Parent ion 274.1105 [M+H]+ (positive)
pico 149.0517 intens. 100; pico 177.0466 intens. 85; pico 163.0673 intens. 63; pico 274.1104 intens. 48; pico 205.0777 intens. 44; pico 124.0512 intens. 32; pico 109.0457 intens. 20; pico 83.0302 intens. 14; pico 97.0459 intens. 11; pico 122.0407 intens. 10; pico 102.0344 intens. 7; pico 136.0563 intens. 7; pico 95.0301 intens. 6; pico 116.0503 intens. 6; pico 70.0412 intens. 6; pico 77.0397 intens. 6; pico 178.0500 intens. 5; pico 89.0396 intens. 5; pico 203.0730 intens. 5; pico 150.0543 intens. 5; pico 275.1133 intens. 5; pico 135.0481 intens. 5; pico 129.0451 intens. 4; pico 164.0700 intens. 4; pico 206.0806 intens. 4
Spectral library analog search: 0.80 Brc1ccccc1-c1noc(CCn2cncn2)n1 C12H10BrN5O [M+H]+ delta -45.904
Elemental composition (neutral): C13H12FN5O
Substructure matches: benzene ring, aryl fluoride
Best-matching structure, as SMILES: c1cc(-c2noc(CCn3cncn3)n2)c(F)cc1C
Instrument: Bruker timsTOF Pro 2
Energy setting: 20/40/60 eV combined
CCS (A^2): 163.6
